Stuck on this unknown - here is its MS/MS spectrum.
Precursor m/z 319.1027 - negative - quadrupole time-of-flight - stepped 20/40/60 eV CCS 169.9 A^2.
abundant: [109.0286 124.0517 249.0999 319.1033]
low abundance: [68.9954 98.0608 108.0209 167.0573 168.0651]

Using [M-H]-, the arithmetic 319.1027 + 1.0073 gives 320.1100 Da for M.
Mass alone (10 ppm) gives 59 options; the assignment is C12H15F3N4O3, error +1.1 ppm, RDBE 6.
Given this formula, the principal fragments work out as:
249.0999 C11H13N4O3-, loss of CHF3
124.0517 C5H6N3O-, loss of C7H8F3NO2
109.0286 C6H5O2-, loss of C6H9F3N4O
68.9954 CF3-, loss of C11H14N4O3
Fragment-to-structure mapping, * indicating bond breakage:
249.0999 *C1(O)CCN(C(=O)Nc2cc(OC)ncn2)CC1
124.0517 *Nc1cc(OC)ncn1
68.9954 *C(F)(F)F
Assigned: 4-hydroxy-N-(6-methoxypyrimidin-4-yl)-4-(trifluoromethyl)piperidine-1-carboxamide / C12H15F3N4O3 / COc1cc(NC(=O)N2CCC(O)(C(F)(F)F)CC2)ncn1
